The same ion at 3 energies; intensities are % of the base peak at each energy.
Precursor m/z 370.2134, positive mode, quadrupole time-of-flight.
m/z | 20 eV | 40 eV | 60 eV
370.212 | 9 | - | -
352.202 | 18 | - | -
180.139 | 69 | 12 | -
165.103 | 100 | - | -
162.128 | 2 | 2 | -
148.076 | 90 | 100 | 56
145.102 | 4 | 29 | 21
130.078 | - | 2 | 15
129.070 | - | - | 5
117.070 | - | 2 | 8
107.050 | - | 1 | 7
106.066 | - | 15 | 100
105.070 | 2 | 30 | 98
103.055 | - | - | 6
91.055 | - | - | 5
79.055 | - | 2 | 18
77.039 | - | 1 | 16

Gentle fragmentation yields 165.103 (C9H13N2O+) as the main ion, while stronger fragmentation makes 106.066 (C7H8N+) the main ion.
- Adduct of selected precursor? [M+H]+
- Give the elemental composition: C21H27N3O3
- Best-matching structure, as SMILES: CC(=O)Nc1cccc(CNC(=O)NCC(CO)Cc2ccc(C)cc2)c1
